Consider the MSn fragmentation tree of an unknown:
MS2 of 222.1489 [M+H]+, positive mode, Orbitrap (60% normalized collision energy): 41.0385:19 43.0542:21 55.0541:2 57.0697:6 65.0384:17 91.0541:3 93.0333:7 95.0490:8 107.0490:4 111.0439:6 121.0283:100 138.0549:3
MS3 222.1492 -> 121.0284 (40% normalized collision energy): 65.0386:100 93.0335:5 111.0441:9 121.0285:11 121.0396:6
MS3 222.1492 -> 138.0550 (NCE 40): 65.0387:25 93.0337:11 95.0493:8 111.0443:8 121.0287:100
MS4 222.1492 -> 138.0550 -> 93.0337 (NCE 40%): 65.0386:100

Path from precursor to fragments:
C13H20NO2+ -(C6H15N)-> C7H5O2+
C13H20NO2+ -(C6H12)-> C7H8NO2+ -(CH3NO)-> C6H5O+
{"formula": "C13H19NO2", "class": "Phenol ethers", "smiles": "CCCCCCOc1ccccc1C(N)=O", "name": "exalamide"}
